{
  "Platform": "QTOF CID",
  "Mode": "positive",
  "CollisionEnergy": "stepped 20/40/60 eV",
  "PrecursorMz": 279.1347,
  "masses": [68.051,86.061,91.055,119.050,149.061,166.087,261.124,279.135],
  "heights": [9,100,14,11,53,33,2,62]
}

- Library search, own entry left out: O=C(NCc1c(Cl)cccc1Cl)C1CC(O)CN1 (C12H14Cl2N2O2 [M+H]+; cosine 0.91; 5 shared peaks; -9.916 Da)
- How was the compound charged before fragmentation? [M+H]+
- Neutral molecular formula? C14H18N2O4
- Rings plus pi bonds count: 7
- Structure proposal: O=C(NCCc1ccc2c(c1)OCO2)C1CC(O)CN1
